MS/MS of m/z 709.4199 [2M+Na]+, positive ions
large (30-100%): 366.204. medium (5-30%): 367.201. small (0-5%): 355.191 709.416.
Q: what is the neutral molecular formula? C21H29NO3. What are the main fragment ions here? 366.204 C21H29NNaO3+. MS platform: Bruker timsTOF Pro 2. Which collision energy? 20 eV. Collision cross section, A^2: 264.2.
